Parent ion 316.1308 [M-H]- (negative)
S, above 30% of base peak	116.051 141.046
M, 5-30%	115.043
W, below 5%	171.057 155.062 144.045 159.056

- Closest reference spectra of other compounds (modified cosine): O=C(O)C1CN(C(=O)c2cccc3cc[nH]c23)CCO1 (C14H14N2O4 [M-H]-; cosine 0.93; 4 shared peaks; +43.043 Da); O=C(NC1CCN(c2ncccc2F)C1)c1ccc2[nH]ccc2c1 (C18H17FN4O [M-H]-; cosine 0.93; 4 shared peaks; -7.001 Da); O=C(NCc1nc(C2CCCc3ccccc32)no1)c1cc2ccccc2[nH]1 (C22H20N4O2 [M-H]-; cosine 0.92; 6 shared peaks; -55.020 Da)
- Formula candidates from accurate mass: C11H22F3N3O2S (-1.3 ppm), C16H19N3O4 (+1.6 ppm), C12H23F3NO3P (+4.1 ppm), C10H24ClN3O6 (+8.6 ppm); 41 CHNOPSFCl formulas within 10 ppm
- Molecular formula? C16H19N3O4
- What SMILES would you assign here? CC(C)N(CC(=O)O)C(=O)CNC(=O)c1cc2ccccc2[nH]1
- Which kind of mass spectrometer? Bruker timsTOF Pro 2
- Which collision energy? 60 eV
- Collision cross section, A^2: 175.0
